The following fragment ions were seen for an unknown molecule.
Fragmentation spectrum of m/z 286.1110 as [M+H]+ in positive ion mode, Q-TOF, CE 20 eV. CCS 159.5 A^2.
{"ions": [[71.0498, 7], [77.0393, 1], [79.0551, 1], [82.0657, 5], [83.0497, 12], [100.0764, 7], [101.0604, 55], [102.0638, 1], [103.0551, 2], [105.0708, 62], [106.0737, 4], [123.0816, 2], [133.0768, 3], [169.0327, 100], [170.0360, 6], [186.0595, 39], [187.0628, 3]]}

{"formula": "C13H19NO4S", "smiles": "Cc1ccc(S(=O)(=O)NC2(CO)CCOC2)c(C)c1"}
